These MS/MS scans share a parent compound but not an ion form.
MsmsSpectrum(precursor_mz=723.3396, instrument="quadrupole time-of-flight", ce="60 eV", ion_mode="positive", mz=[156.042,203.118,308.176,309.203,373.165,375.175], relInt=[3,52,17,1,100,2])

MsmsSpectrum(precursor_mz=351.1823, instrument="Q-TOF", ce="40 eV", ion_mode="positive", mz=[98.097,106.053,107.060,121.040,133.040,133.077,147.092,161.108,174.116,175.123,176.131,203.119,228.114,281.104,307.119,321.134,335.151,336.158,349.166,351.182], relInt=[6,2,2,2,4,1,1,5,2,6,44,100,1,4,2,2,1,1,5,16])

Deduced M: 350.1752 from 723.3396 as [2M+Na]+, 350.1750 from 351.1823 as [M+H]+.
1. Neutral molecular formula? C20H22N4O2
2. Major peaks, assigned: from the [2M+Na]+ precursor, 373.165 C20H22N4NaO2+
3. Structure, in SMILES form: COc1ccccc1-c1noc(-c2ccc(N3CCC(C)CC3)nc2)n1
4. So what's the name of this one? 5-[3-(2-methoxyphenyl)-1,2,4-oxadiazol-5-yl]-2-(4-methylpiperidin-1-yl)pyridine
